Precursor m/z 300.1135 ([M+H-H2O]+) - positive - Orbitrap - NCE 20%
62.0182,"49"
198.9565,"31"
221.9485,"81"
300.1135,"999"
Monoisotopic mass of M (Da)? 317.1164
Which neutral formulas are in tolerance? C19H15N3O2 (+1.1 ppm), C10H24ClN3O4S (-2.6 ppm), C9H22ClFN5O2P (-5.0 ppm); 27 CHNOPSFCl formulas within 5 ppm
Which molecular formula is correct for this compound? C19H15N3O2
